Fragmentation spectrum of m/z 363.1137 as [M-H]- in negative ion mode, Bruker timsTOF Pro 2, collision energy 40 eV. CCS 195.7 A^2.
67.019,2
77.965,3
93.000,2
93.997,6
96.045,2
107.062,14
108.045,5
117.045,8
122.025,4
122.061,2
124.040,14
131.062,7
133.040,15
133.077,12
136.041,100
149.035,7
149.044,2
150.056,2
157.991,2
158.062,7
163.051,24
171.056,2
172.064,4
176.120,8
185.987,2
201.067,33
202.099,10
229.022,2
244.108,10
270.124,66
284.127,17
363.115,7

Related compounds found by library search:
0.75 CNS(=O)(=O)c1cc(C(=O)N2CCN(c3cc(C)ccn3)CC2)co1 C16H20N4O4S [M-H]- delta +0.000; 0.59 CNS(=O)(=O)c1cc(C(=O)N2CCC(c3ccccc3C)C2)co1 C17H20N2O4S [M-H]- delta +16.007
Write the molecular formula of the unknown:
C16H20N4O4S
Can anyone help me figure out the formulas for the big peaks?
270.124 C15H16N3O2-; 136.041 C7H6NO2-; 124.040 C6H6NO2-
Functional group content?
amide, sulfonamide, pyridine, piperazine, furan
2D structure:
CNS(=O)(=O)c1cc(C(=O)N2CCN(c3cnccc3C)CC2)co1
